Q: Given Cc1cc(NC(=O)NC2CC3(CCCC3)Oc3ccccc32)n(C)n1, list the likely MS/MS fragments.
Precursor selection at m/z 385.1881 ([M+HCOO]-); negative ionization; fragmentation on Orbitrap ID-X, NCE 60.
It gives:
[110.0718:1.000]
[95.0484:0.297]
[120.0450:0.240]
[93.0341:0.108]
[118.0294:0.051]
[185.0965:0.041]
[202.1231:0.033]
[108.0563:0.032]
[44.9977:0.030]
